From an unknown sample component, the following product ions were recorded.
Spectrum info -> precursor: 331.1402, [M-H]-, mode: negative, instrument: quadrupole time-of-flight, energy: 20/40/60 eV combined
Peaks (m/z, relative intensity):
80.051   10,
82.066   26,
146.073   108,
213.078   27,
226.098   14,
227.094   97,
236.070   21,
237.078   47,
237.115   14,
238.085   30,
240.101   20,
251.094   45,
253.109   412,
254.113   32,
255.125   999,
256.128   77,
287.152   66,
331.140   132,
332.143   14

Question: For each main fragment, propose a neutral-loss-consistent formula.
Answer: 287.152 C15H19N4O2-; 255.125 C14H15N4O-; 253.109 C14H13N4O-; 251.094 C14H11N4O-; 237.078 C13H9N4O-; 227.094 C12H11N4O-; 146.073 C8H8N3-
Question: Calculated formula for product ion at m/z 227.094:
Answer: C12H11N4O-
Question: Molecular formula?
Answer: C16H20N4O4
Question: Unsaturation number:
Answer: 9
Question: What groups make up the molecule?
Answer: carboxylic acid, amide, methoxy, pyridine, pyrrolidine, pyrazole
Question: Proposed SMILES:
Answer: N1(C(=O)c2cnc3c(c2)c(C)nn3C)CCCC1(COC)C(=O)O
Question: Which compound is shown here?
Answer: 1-{1,3-dimethyl-1H-pyrazolo[3,4-b]pyridine-5-carbonyl}-2-(methoxymethyl)pyrrolidine-2-carboxylic acid
